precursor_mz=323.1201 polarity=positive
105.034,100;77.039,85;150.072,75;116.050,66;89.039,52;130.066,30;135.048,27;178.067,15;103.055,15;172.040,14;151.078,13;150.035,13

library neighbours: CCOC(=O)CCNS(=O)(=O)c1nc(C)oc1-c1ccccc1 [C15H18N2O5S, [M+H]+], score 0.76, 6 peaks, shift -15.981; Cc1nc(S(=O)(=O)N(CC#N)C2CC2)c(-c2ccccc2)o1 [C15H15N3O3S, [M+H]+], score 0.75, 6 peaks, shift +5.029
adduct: [M+H]+
formula: C19H15FN2O2
smiles: O=C(c1cc(-c2ccccc2)on1)N1CCCc2cccc(F)c21
instrument: Bruker timsTOF Pro 2
collision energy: 60 eV
ccs: 172.8
